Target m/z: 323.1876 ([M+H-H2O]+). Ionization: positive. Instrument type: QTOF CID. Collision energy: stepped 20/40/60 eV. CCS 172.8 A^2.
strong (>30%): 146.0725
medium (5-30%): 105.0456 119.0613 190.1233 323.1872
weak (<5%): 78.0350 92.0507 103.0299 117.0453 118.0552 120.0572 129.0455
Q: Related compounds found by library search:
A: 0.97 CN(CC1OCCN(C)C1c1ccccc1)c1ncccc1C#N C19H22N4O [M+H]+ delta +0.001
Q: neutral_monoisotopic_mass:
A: 340.1899
Q: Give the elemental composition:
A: C19H24N4O2
Q: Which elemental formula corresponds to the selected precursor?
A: C19H23N4O+
Q: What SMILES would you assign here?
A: COc1ccccc1CCC(=O)N1CCN(c2ccnc(C)n2)CC1
